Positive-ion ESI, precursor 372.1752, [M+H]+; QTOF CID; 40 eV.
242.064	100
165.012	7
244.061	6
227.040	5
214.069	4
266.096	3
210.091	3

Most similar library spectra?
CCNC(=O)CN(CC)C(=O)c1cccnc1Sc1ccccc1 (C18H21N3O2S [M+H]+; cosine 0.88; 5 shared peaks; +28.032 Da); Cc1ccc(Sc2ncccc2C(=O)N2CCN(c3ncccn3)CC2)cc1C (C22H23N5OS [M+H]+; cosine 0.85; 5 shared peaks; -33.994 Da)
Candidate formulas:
C15H20F3N7O (-0.6 ppm), C20H25N3O2S (+3.2 ppm), C13H25F3N5O2P (-5.0 ppm); 69 CHNOPSFCl formulas within 10 ppm
What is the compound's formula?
C20H25N3O2S
2D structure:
n1cccc(C(=O)N(CC)CC(=O)NCC)c1Sc1ccc(C)c(C)c1
Which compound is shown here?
2-(1-{2-[(3,4-dimethylphenyl)sulfanyl]pyridin-3-yl}-N-ethylformamido)-N-ethylacetamide
